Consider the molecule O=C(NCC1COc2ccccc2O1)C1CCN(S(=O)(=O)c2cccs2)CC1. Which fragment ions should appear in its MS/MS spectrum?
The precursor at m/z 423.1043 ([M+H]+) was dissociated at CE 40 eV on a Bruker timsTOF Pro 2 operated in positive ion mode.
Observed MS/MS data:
146.9577: 100 / 175.9840: 74 / 230.0306: 40 / 166.0866: 15 / 82.0651: 14 / 258.0260: 9 / 148.9537: 9 / 177.9800: 7 / 166.0688: 6 / 98.0607: 6 / 232.0260: 5 / 98.9907: 4 / 149.0592: 4
CCS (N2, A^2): 188.4
